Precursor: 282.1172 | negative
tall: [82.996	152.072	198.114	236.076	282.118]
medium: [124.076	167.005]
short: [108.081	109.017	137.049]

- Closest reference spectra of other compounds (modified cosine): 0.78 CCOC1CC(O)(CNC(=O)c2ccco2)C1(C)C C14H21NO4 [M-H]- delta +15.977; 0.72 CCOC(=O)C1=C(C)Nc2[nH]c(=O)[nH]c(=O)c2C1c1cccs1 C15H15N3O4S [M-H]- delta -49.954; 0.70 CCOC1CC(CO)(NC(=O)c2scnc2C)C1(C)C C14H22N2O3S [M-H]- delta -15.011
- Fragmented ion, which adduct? [M-H]-
- Possible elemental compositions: C14H21NO3S (+0.9 ppm), C12H23F2NS2 (+1.7 ppm), C8H22N5O2PS (+4.6 ppm), C13H24Cl2FN (-8.9 ppm), C12H20F3NOS (+9.6 ppm); 20 CHNOPSFCl formulas within 10 ppm
- Molecular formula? C14H21NO3S
- Product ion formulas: 236.076 C12H14NO2S-; 198.114 C10H16NO3-; 152.072 C8H10NO2-; 124.076 C7H10NO-; 82.996 C4H3S-
- Substructure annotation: amide, alcohol, thiophene
- Write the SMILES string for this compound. C1(C)(C)C(OCC)CC1(O)CNC(=O)c1cccs1
- So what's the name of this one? N-[(3-ethoxy-1-hydroxy-2,2-dimethylcyclobutyl)methyl]thiophene-2-carboxamide
- MS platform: Bruker timsTOF Pro 2
- CE: 20/40/60 eV combined
- Collision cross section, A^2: 167.6
